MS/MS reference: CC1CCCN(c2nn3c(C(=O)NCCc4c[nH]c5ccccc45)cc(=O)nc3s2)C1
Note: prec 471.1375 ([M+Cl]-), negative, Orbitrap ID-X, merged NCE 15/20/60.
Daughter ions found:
57.9750: 100, 128.0277: 74, 435.1598: 80, 471.1385: 95
